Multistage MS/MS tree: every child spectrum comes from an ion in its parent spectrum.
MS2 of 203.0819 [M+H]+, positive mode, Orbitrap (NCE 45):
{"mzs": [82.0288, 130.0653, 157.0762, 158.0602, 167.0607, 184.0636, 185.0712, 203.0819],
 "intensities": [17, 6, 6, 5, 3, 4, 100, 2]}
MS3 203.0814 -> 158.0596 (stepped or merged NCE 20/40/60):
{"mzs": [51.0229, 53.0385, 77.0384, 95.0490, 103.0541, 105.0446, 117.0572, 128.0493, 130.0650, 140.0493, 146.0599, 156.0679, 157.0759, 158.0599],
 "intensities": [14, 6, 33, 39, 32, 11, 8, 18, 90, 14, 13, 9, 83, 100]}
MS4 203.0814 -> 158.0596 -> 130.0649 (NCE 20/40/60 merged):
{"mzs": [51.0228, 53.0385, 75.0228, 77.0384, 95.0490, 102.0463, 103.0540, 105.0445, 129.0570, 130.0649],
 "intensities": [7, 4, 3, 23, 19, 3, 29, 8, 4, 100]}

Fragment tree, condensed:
C11H11N2O2+ -(CH3NO)-> C10H8NO+ -(CO)-> C9H8N+
- Which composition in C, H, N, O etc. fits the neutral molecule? C11H10N2O2
- Which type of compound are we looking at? Benzodiazines
- Which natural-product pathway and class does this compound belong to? Alkaloids > Anthranilic acid alkaloids > Quinazoline alkaloids
- Inferred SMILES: c1cccc2c(=O)n3c(nc12)C(O)CC3
- Compound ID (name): Vasicinone
